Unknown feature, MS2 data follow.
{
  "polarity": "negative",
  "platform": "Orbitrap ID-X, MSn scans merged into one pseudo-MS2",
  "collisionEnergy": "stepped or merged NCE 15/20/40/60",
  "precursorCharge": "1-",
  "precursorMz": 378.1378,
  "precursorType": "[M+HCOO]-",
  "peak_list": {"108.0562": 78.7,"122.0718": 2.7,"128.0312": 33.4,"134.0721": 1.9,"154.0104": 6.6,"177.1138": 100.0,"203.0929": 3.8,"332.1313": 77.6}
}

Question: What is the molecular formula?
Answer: C16H17F2N5O
Question: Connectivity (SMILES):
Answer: C1CN(c2ccc(C)nn2)CCN1C(=O)Nc1cc(F)cc(F)c1
